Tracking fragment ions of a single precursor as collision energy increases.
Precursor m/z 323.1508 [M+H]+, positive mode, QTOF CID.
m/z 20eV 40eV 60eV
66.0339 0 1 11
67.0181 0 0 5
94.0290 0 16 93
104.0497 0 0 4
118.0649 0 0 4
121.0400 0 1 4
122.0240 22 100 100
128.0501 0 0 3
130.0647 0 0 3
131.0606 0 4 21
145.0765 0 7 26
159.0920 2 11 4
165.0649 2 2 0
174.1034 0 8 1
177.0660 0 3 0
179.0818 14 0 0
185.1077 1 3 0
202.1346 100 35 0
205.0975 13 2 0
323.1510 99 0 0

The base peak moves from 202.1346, C12H16N3+, at the lowest energy to 122.0240, C6H4NO2+, at the highest.
Fragmentation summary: 205.0975 C11H13N2O2+, 202.1346 C12H16N3+, 179.0818 C9H11N2O2+, 159.0920 C10H11N2+, 145.0765 C9H9N2+, 131.0606 C8H7N2+, 122.0240 C6H4NO2+, 94.0290 C5H4NO+. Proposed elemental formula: C18H18N4O2. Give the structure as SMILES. N#Cc1ccccc1N1CCCN(C(=O)c2cccnc2O)CC1.
